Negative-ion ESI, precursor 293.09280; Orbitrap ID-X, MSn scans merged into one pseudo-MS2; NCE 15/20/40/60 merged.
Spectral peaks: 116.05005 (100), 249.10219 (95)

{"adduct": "[M-H]-", "candidate_formulas": "C17H14N2O3 (-1.2 ppm), C10H14N8OS (-3.6 ppm), C10H11FN8O2 (+4.0 ppm); 20 CHNOPSFCl formulas within 5 ppm", "formula": "C17H14N2O3", "smiles": "O=C(NC(C(=O)O)c1ccccc1)c1cc2ccccc2[nH]1"}
